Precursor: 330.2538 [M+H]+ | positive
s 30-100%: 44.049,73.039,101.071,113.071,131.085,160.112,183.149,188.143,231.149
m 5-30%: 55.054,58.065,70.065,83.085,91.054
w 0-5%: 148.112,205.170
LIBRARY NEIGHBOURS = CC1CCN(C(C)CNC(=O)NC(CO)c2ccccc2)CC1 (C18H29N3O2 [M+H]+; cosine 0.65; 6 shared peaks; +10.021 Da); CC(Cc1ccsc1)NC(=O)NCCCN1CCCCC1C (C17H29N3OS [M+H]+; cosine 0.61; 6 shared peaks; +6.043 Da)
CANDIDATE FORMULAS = C20H31N3O (-0.6 ppm), C15H31F4N3 (+3.4 ppm), C17H32FN3O2 (-4.0 ppm); 5 CHNOPSFCl formulas within 5 ppm
FORMULA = C20H31N3O
FRAGMENTS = 183.149 C10H19N2O+; 113.071 C5H9N2O+; 101.071 C4H9N2O+
DIAGNOSTIC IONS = 91.054 = benzyl/tropylium
SMILES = O=C(NCCCN1CCC(c2ccccc2)C1)NC1CCCCC1
INSTRUMENT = Orbitrap ID-X
COLLISION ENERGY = 60% (normalized)
